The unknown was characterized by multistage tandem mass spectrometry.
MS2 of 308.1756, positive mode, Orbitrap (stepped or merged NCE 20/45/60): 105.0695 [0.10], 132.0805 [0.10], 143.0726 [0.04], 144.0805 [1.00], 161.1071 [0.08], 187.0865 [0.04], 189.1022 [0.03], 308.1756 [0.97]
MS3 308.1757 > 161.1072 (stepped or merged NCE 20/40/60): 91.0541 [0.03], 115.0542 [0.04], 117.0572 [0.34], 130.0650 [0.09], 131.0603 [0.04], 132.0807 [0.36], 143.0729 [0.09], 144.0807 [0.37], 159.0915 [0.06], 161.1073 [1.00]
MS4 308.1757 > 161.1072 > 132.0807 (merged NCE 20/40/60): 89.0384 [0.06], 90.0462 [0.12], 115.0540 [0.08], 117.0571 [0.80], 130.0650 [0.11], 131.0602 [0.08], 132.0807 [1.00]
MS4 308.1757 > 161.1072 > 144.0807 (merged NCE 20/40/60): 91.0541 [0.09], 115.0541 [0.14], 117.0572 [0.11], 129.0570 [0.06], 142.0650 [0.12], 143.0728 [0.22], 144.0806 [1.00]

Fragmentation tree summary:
C19H22N3O+ -(C9H9NO)-> C10H13N2+ -(CH3N)-> C9H10N+
C19H22N3O+ -(C9H9NO)-> C10H13N2+ -(H3N)-> C10H10N+
Ion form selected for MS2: [M+H]+. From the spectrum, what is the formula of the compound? C19H21N3O. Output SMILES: c12cccnc1CC1CCN(C(=O)NC(C)c3ccccc3)C21.
